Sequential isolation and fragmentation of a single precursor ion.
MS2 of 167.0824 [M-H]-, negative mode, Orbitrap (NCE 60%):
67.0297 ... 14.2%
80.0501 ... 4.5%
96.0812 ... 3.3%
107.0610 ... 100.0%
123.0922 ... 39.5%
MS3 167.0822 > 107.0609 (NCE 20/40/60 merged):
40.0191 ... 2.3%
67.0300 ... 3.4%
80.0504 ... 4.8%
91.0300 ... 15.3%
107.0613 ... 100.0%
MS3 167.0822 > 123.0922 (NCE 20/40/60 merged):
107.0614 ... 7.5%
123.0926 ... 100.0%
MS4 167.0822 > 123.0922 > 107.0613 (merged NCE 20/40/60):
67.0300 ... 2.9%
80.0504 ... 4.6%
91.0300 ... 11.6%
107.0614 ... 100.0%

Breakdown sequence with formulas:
C8H11N2O2- -(C2H4O2)-> C6H7N2-
C8H11N2O2- -(CO2)-> C7H11N2- -(CH4)-> C6H7N2-
Q: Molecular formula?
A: C8H12N2O2
Q: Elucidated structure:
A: CC(C)(C)c1[nH]cnc1C(=O)O
